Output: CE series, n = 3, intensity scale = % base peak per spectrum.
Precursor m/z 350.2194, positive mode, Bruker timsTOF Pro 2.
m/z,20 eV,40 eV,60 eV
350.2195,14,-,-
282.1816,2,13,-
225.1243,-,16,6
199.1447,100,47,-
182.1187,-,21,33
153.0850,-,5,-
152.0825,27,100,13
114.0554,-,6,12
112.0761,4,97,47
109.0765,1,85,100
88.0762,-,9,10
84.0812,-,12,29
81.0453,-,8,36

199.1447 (C10H19N2O2+) rules the low-energy spectrum, and 109.0765 (C6H9N2+) rules the high-energy one.
Ion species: [M+H]+
List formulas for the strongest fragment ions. 282.1816 C14H24N3O3+; 225.1243 C11H17N2O3+; 199.1447 C10H19N2O2+; 182.1187 C10H16NO2+; 152.0825 C7H10N3O+; 114.0554 C5H8NO2+; 112.0761 C6H10NO+; 109.0765 C6H9N2+
Molecular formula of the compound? C17H27N5O3
Suggested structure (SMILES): O=C(NCCCn1cccn1)N1CCC(C(=O)N2CCOCC2)CC1
Putative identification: 4-(morpholine-4-carbonyl)-N-[3-(1H-pyrazol-1-yl)propyl]piperidine-1-carboxamide
